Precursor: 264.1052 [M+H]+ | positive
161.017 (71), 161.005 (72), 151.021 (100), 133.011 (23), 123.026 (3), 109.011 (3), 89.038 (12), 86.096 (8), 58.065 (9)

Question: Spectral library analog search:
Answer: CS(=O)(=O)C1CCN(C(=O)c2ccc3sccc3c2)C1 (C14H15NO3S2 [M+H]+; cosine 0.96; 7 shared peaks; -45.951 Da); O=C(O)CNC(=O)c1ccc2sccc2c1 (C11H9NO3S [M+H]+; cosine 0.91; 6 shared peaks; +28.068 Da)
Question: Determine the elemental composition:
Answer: C14H17NO2S
Question: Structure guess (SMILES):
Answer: CCN(CC(C)O)C(=O)c1ccc2sccc2c1
Question: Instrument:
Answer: Orbitrap ID-X
Question: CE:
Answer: NCE 60%
